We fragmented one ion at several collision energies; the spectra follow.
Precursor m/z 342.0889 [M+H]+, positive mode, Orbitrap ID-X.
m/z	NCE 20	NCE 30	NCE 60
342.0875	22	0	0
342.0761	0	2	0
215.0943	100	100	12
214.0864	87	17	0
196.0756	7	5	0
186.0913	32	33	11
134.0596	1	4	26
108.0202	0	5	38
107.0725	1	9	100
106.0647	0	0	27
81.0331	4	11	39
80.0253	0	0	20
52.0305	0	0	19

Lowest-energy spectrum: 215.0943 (C13H13NO2+) on top. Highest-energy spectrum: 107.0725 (C7H9N+) on top.
What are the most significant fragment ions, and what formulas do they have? 215.0943 C13H13NO2+; 214.0864 C13H12NO2+; 186.0913 C12H12NO+; 134.0596 C8H8NO+; 107.0725 C7H9N+; 106.0647 C7H8N+; 81.0331 C5H5O+; 52.0305 C4H4+
Formula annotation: C19H16ClNO3
Assigned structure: c1ccc(OCc2ccc(C(=O)N(C)c3ccccc3)o2)c(Cl)c1
